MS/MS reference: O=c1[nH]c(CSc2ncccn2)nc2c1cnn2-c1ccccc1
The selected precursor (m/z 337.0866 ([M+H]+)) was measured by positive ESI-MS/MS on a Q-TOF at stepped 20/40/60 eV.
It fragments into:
# 30-100%
304.107 337.087
# 5-30%
116.051 184.051 186.067 198.067 303.099 320.060
